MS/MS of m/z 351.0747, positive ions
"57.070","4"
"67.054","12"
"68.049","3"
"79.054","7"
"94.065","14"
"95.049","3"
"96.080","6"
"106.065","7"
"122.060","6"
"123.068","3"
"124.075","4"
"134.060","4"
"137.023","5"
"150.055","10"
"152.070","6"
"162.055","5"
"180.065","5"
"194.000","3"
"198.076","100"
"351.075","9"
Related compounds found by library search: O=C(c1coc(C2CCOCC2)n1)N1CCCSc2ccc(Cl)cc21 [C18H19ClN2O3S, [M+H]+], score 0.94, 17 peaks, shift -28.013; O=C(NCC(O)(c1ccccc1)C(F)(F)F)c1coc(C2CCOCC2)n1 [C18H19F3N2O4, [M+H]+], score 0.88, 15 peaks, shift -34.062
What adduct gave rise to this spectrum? [M+H]+
Formulas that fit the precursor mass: C17H10F4N2O2 (-1.2 ppm), C16H15ClN2O5 (+1.4 ppm), C13H16ClFN2O6 (-1.9 ppm), C10H16ClN6O4P (+4.3 ppm); 63 CHNOPSFCl formulas within 5 ppm
State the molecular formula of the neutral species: C16H15ClN2O5
Main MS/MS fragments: 150.055 C8H8NO2+; 94.065 C6H8N+; 67.054 C5H7+
IHD? 10
Connectivity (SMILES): O=C(Nc1cc2c(cc1Cl)OCO2)c1coc(C2CCOCC2)n1
Which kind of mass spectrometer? Orbitrap ID-X
Which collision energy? stepped or merged NCE 20/30/60
